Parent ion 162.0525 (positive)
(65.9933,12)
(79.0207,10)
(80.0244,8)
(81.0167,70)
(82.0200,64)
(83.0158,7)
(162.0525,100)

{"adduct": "[M+Na]+", "candidate_formulas": "C7H9NO2 (-0.4 ppm)", "formula": "C7H9NO2", "rdbe": "4", "class": "Pyrrolizidines / Pyrrolizidinones", "smiles": "O=C1CCC2CCC(=O)N12", "name": "Rolziracetam", "instrument": "Orbitrap ID-X", "collision_energy": "NCE 30%"}
